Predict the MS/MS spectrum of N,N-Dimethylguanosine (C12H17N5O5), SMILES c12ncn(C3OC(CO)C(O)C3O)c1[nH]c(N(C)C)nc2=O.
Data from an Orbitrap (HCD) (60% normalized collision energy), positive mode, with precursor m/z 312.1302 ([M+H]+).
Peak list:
#peak_mz|rel_int|annotation
46.065|15|C2H8N+
71.060|3|
110.035|28|
128.046|5|
135.030|3|C5H3N4O+
137.082|10|
153.041|14|
162.078|4|C7H8N5+
165.065|3|
180.088|100|C7H10N5O+
